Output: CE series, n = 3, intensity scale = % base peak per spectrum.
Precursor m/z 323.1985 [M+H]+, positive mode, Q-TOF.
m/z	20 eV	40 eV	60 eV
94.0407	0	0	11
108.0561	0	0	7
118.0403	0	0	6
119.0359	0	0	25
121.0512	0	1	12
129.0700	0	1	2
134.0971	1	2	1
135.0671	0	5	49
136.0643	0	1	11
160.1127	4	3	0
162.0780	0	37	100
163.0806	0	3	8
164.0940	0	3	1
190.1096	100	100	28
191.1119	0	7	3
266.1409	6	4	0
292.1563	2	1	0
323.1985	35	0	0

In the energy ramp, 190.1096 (C9H12N5+) starts as the base peak and 162.0780 (C7H8N5+) ends as it.
Question: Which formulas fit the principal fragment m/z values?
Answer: 190.1096 C9H12N5+; 162.0780 C7H8N5+; 136.0643 C5H6N5+; 135.0671 C6H7N4+; 121.0512 C5H5N4+; 119.0359 C5H3N4+
Question: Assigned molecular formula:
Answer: C18H22N6
Question: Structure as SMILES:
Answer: C1CN(c2ncnc3c2ncn3CC)C(c2ccccc2)CN1C
